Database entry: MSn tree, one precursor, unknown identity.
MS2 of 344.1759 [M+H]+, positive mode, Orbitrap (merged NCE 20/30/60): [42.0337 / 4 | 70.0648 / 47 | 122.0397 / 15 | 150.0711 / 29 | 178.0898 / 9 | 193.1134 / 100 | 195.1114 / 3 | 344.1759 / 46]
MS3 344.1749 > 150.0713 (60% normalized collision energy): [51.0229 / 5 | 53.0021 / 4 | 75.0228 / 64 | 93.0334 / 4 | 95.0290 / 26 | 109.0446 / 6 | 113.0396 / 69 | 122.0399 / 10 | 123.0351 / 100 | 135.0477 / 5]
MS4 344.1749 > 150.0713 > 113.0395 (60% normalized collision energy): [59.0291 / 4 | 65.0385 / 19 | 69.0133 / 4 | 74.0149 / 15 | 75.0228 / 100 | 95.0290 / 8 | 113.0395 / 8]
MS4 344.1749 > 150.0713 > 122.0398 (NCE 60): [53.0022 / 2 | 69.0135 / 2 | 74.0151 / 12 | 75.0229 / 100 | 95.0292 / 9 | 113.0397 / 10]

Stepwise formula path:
C19H23FN3O2+ -(C10H14N2O2)-> C9H9FN+ -(FH4N)-> C9H5+
C19H23FN3O2+ -(C10H14N2O2)-> C9H9FN+ -(C2H4)-> C7H5FN+
{"formula": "C19H22FN3O2", "smiles": "Cc1ccc(O)c(NC(=O)CN2CCN(c3ccc(F)cc3)CC2)c1"}
